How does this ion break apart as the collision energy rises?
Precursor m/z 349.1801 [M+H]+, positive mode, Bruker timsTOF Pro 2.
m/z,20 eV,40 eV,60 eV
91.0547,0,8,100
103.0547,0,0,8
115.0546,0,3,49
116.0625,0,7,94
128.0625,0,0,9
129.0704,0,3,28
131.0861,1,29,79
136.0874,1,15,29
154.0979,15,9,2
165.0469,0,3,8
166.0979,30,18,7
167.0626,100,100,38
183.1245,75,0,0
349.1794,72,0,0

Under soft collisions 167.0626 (C10H12Cl+) leads; under hard collisions 91.0547 (C7H7+) leads.
{"fragments": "183.1245 C8H15N4O+; 167.0626 C10H12Cl+; 166.0979 C8H12N3O+; 154.0979 C7H12N3O+; 136.0874 C7H10N3+; 131.0861 C10H11+; 129.0704 C10H9+; 116.0625 C9H8+", "formula": "C18H25ClN4O", "smiles": "Cc1nnc(C2OCCC2CNC(C)c2cc(C)c(C)cc2Cl)[nH]1", "name": "[1-(2-chloro-4,5-dimethylphenyl)ethyl]({[(2S,3S)-2-(5-methyl-4H-1,2,4-triazol-3-yl)oxolan-3-yl]methyl})amine"}
